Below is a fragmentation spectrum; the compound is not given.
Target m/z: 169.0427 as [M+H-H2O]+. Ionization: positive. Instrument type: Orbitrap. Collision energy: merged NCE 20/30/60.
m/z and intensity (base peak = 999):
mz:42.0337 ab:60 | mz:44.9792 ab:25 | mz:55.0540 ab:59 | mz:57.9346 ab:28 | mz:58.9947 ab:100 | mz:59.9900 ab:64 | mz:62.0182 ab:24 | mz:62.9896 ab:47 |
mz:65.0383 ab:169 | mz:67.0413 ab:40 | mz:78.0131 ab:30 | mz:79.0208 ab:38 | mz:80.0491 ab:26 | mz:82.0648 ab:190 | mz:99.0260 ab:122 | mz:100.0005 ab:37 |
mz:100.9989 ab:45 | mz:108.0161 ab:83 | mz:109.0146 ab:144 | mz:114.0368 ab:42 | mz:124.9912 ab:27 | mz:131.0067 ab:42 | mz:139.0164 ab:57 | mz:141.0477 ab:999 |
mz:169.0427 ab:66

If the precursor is [M+H-H2O]+, then M = 169.0427 + 17.0033 = 186.0460 Da.
Accurate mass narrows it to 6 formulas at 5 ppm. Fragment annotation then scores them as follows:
C6H12ClFO3 +0.5 ppm, 42%
C5H12FO4P +1.4 ppm, 2%
C7H10N2O2S -1.7 ppm, 81%
C4H8F2N2O4 +4.2 ppm, 7%
With C7H10N2O2S, the peak at m/z 114.0368 becomes C5H8NS+; with C6H12ClFO3 it stays unassigned.
Best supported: C7H10N2O2S, mass error -1.7 ppm, RDBE 4.
Can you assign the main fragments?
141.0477 C6H9N2S+, loss of carbon monoxide (CO)
114.0368 C5H8NS+, loss of C2HNO
Observed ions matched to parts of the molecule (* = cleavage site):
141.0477 *c1nc(N)sc1C(C)C
The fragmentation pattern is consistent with CC(C)c1sc(N)nc1C(=O)O, formula C7H10N2O2S.
